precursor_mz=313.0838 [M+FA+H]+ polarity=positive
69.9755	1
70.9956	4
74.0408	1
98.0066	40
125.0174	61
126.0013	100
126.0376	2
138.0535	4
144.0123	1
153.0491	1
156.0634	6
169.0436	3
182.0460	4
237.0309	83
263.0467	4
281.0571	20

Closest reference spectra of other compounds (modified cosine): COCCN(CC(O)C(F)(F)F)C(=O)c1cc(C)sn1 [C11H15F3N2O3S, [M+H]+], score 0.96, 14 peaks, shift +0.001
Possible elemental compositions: C9H16Cl2N4O (+3.5 ppm), C8H10N8OS (+4.6 ppm), C12H14N2O3S (-5.5 ppm), C12H12ClFN4 (-9.1 ppm); 31 CHNOPSFCl formulas within 10 ppm
What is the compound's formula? C12H14N2O3S
Identify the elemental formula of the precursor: C13H17N2O5S+
Top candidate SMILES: COCc1nc(C(=O)NCc2occc2C)cs1
Instrument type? Bruker timsTOF Pro 2
Collision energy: 40 eV
CCS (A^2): 160.5
